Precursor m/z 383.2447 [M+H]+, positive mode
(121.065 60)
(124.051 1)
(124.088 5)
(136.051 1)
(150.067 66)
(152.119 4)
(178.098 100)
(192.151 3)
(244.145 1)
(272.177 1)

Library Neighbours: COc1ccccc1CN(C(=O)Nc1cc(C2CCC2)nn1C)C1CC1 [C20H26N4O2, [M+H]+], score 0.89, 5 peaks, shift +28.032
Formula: C22H30N4O2
Smiles: COc1ccc(CN(C(=O)Nc2cc(C3CCC3)nn2C)C(C)C2CC2)cc1
Instrument: Bruker timsTOF Pro 2
Collision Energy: 40 eV
Ccs: 201.2
